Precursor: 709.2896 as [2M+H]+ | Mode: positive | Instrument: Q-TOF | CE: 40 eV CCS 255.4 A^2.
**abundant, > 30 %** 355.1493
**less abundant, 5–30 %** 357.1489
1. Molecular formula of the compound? C17H23FN2O3S
2. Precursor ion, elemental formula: C34H47F2N4O6S2+
